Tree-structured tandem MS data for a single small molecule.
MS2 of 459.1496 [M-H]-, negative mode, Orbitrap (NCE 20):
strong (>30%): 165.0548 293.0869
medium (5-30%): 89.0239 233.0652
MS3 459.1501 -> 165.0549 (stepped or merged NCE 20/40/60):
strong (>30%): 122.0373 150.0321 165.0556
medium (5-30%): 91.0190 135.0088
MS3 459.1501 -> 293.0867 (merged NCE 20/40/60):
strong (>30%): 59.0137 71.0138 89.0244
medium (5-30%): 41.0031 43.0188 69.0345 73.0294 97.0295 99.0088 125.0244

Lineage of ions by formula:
C20H27O12- -(C11H18O9)-> C9H9O3-
C20H27O12- -(C9H10O3)-> C11H17O9-
FORMULA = C20H28O12
CLASS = Organic oxygen compounds / Organooxygen compounds
NP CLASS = Polyketides / Phloroglucinols
SMILES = COc1ccc(C(C)=O)c(OC2OC(COC3OCC(O)(CO)C3O)C(O)C(O)C2O)c1
NAME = Apiopaeonoside
REPORTED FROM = Paeonia suffruticosa
